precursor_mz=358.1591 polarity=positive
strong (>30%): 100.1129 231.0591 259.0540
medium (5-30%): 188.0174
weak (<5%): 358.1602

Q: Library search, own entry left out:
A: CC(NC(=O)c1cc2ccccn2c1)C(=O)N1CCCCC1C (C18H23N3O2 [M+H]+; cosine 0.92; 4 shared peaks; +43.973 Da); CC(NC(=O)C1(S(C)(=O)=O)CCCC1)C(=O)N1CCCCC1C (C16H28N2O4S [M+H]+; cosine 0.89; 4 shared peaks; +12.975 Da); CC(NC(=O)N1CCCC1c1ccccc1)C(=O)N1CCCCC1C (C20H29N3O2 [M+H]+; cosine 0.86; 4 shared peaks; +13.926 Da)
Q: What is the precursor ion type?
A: [M+H]+
Q: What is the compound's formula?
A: C19H23N3O2S
Q: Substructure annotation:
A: amide, benzene ring, piperidine, thiazole
Q: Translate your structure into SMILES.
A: CC(NC(=O)c1ncsc1-c1ccccc1)C(=O)N1CCCCC1C
Q: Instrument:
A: Bruker timsTOF Pro 2
Q: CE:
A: 20 eV
Q: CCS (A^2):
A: 190.2
